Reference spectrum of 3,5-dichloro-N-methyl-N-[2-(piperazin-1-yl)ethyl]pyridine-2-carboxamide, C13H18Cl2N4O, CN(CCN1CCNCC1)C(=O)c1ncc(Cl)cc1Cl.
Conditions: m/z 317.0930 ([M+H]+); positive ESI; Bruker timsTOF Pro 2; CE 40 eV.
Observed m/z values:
faint: m/z 163.967 / 191.962
intense: m/z 145.956 [C5H2Cl2N+] / 173.951 [C6H2Cl2NO+] / 231.009 [C9H9Cl2N2O+]
